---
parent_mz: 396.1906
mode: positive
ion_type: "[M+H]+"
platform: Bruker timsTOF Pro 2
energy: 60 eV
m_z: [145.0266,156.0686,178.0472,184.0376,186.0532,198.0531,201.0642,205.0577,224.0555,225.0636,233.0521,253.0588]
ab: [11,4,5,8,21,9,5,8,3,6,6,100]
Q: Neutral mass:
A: 395.1821
Q: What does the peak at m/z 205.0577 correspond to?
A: C11H7F2N2+
Q: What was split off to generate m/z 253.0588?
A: C8H17NO
Q: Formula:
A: C20H24F3N3O2
Q: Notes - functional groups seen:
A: amide; benzene ring; piperidine; pyrazole; trifluoromethyl
Q: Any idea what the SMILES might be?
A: O(CCC)C1CCCN(C(=O)c2cnn(-c3cccc(C(F)(F)F)c3)c2C)C1
